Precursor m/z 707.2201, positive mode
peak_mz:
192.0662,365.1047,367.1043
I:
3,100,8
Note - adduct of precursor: [2M+Na]+. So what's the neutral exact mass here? 342.1150. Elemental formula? C17H18N4O2S. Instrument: Bruker timsTOF Pro 2. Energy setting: stepped 20/40/60 eV. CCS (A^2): 272.3.
